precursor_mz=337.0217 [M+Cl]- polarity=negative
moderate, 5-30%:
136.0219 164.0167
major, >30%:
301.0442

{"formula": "C15H11FN2O2S", "neutral_losses": "ClH (hydrogen chloride) to 301.0442", "smiles": "s1c(=O)n(CC(=O)Nc2cccc(F)c2)c2ccccc12", "name": "N-(3-fluorophenyl)-2-(2-oxo-1,3-benzothiazol-3(2H)-yl)acetamide", "instrument": "Orbitrap ID-X", "collision_energy": "NCE 20%"}
